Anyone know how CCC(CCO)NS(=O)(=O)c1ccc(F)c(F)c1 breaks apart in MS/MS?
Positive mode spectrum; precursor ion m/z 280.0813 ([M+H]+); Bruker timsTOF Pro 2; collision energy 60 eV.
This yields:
113.0205/100
141.0259/10
93.0148/6
74.0165/3
67.0549/3
CCS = 154.5
